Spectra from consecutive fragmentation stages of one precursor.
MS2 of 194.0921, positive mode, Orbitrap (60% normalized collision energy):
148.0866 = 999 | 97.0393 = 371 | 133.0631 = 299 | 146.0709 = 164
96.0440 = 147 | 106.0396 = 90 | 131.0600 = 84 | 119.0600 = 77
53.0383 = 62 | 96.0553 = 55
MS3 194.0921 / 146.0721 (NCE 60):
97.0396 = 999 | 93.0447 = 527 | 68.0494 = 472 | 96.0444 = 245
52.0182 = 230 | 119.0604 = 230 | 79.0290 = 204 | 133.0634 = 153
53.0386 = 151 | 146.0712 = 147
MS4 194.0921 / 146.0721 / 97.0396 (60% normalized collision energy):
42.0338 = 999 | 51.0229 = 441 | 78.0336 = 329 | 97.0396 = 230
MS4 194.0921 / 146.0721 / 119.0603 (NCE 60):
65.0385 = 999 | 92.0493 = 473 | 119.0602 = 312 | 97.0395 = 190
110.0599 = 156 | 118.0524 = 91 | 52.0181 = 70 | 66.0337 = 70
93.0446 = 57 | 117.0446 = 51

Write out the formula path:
C9H12N3O2+, minus CH4O2 gives C8H8N3+, minus CHN gives C7H7N2+
1. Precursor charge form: [M+H]+
2. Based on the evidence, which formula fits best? C9H11N3O2
3. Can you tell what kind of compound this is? Organic acids and derivatives > Carboxylic acids and derivatives
4. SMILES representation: O=C(O)C1CCCN1c1ncccn1
